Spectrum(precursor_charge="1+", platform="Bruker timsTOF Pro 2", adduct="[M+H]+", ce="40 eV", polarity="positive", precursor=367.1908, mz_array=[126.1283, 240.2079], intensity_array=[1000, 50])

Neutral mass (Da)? 366.1823. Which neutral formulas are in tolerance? C18H27ClN4O2 (+3.5 ppm), C17H27N4O3P (+3.9 ppm), C13H28Cl2N8 (+5.8 ppm), C12H26N6O7 (-7.6 ppm); 58 CHNOPSFCl formulas within 10 ppm. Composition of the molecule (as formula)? C18H27ClN4O2. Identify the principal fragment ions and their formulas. 240.2079 C13H26N3O+, 126.1283 C8H16N+. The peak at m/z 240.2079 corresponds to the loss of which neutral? C5H2ClNO. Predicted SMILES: C(=O)(c1cc(Cl)c[nH]1)N1CCC(NC(=O)C(C)N2CCCCCC2)C1.
